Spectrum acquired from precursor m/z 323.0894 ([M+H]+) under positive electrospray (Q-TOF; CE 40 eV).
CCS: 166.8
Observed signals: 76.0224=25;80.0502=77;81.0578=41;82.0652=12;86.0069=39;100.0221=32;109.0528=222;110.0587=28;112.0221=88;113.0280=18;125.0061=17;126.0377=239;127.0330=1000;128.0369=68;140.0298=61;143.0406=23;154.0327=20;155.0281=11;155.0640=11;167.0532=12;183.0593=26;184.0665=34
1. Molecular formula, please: C15H18N2O2S2
2. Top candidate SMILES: CSc1ccc(OC(C)C(=O)NCc2cnc(C)s2)cc1
